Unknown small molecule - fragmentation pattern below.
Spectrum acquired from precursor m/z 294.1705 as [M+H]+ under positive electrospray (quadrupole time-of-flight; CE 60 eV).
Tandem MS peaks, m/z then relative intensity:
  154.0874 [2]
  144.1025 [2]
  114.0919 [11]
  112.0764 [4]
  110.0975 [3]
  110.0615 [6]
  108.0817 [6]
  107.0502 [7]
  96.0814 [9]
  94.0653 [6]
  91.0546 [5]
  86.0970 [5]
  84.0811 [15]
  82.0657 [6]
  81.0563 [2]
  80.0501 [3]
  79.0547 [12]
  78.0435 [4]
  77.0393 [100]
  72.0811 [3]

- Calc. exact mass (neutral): 293.1627
- Deduce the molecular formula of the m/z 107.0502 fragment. C7H7O+
- Motif-indicating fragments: 77.0393 = phenyl
- MolecularFormula: C16H23NO4
- Count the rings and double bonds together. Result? 6
- Enter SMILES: c1ccccc1OCC(=O)N1CC(COC)OC(C)(C)C1
